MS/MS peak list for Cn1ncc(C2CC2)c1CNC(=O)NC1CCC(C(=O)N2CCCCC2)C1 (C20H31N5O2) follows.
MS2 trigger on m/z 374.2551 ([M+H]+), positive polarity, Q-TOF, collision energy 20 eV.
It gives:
(223.145,100) = C12H19N2O2+ | (152.119,33) = C8H14N3+ | (135.092,13) = C8H11N2+ | (197.166,5) = C11H21N2O+ | (180.139,3) = C11H18NO+ | (374.255,2) = C20H32N5O2+
